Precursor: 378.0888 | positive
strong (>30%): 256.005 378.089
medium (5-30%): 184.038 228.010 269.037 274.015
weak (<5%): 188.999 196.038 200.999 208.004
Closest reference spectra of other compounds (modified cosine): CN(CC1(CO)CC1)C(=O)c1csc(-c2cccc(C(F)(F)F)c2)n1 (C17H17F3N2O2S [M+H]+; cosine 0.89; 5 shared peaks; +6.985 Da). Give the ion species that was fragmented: [M+H]+. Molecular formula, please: C18H14F3N3OS. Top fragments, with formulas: 269.037 C12H8F3N2S+, 256.005 C11H5F3NOS+, 228.010 C10H5F3NS+. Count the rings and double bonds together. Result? 12. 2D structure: Cc1cccc(N(C)C(=O)c2csc(-c3cccc(C(F)(F)F)c3)n2)n1. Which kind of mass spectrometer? Bruker timsTOF Pro 2. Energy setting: 20/40/60 eV combined. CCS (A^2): 187.3.
